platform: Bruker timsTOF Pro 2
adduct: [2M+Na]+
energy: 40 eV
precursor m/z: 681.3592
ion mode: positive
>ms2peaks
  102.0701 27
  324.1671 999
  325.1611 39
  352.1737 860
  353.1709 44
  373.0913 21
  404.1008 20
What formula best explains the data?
C17H23N5O2
Formula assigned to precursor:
C34H46N10NaO4+
Major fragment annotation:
352.1737 C17H23N5NaO2+
SMILES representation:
COc1ccc(C(=O)N(C2CC2)C(C)C(C)C)cc1-n1cnnn1
What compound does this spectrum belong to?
N-cyclopropyl-4-methoxy-N-(3-methylbutan-2-yl)-3-(1H-1,2,3,4-tetrazol-1-yl)benzamide
